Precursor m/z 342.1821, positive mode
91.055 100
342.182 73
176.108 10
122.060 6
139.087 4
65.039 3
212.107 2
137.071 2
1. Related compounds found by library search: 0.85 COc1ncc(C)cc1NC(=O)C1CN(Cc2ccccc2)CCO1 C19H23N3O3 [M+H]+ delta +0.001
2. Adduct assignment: [M+H]+
3. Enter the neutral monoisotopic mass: 341.1739
4. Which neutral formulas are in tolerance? C12H29ClN5O2P (+0.2 ppm), C11H25ClFN7O2 (+1.7 ppm), C16H30ClF2NS (-2.1 ppm), C19H23N3O3 (+2.6 ppm); 41 CHNOPSFCl formulas within 10 ppm
5. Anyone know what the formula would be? C19H23N3O3
6. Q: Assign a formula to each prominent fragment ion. 176.108 C11H14NO+; 139.087 C7H11N2O+; 122.060 C7H8NO+; 91.055 C7H7+
7. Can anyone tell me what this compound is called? 4-benzyl-N-[(6-methoxypyridin-2-yl)methyl]morpholine-2-carboxamide
8. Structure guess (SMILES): COc1cccc(CNC(=O)C2CN(Cc3ccccc3)CCO2)n1
9. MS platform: Bruker timsTOF Pro 2
10. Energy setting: 20/40/60 eV combined
11. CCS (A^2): 182.9
